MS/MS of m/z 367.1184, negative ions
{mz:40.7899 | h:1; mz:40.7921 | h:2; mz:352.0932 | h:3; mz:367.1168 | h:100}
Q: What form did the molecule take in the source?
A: [M-H]-
Q: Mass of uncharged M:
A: 368.1260
Q: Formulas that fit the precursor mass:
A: C21H20O6 (-0.8 ppm), C11H22Cl2N8O2 (+3.8 ppm), C14H25FN2O4S2 (+4.6 ppm); 54 CHNOPSFCl formulas within 5 ppm
Q: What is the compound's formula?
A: C21H20O6
Q: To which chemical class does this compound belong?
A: Flavonoids / Flavones
Q: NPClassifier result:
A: Shikimates and Phenylpropanoids > Flavonoids
Q: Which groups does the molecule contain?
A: phenol; methoxy; benzene ring; prenyl
Q: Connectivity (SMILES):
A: COc1ccc(-c2oc3c(CC=C(C)C)c(O)cc(O)c3c(=O)c2O)cc1
Q: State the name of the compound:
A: Icaritin
Q: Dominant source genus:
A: Epimedium
Q: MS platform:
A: Orbitrap ID-X
Q: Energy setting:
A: 20% (normalized)
